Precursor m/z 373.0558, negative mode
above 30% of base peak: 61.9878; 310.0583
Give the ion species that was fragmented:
[M+Cl]-
neutral_monoisotopic_mass:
338.0856
Possible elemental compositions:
C8H21Cl2FN6OS (+1.6 ppm), C16H19ClN2O2S (+2.4 ppm), C15H24Cl2O2S (-3.0 ppm); 54 CHNOPSFCl formulas within 5 ppm
Best-fit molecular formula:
C16H19ClN2O2S
Instrument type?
Orbitrap ID-X
CE:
merged NCE 15/20/60
